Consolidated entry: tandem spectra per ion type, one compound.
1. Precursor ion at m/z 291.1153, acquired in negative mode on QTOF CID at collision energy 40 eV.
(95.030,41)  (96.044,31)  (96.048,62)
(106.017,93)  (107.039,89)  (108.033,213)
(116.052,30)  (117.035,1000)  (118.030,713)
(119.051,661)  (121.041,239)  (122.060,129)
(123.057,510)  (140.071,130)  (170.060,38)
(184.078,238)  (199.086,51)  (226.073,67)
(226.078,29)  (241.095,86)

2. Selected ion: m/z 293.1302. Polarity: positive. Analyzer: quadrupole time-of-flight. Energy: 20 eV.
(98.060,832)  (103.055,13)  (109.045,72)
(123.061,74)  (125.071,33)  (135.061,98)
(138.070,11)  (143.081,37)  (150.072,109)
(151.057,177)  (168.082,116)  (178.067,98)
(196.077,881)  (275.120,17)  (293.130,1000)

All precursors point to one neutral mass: 292.1226 from 291.1153 as [M-H]-; 292.1229 from 293.1302 as [M+H]+.
Question: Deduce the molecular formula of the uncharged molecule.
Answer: C15H17FN2O3
Question: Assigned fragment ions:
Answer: from the [M-H]- precursor, 123.057 C6H7N2O-; 121.041 C6H5N2O-; 119.051 C8H7O-; 117.035 C8H5O-; 108.033 C5H4N2O-
Question: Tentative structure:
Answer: CN1C(=O)CCC1C(=O)NC1(c2ccccc2F)COC1
